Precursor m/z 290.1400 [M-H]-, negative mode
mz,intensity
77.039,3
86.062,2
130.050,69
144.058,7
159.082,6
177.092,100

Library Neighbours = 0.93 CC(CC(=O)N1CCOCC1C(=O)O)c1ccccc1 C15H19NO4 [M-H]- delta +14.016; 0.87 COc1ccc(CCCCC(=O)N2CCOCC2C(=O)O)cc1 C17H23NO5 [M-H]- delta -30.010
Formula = C16H21NO4
Smiles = C(C)(C)(CC(=O)N1CCOCC1C(=O)O)c1ccccc1
Instrument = Bruker timsTOF Pro 2
Collision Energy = 40 eV
Ccs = 173.3
